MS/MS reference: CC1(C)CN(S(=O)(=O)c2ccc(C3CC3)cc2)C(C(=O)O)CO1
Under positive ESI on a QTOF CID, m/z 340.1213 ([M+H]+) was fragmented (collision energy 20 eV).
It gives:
114.092:28[C6H12NO+] 144.045:25 159.090:100[C7H13NO3+] 165.037:47[C9H9OS+] 181.033:25[C9H9O2S+] 268.066:18[C12H14NO4S+] 294.117:35[C15H20NO3S+] 340.122:20[C16H22NO5S+]
CCS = 172.7
